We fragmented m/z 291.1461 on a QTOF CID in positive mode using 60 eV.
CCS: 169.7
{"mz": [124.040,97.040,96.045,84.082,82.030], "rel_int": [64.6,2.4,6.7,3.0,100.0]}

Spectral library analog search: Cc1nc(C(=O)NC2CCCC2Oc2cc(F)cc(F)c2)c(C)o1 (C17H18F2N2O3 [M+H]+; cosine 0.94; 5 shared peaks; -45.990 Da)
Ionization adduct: [M+H]+
Formula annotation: C14H18N4O3
Formula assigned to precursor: C14H19N4O3+
Assigned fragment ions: 124.040 C6H6NO2+, 96.045 C5H6NO+, 82.030 C4H4NO+
In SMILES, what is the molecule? Cc1nc(C(=O)NC2CCCC2Oc2cn[nH]c2)c(C)o1
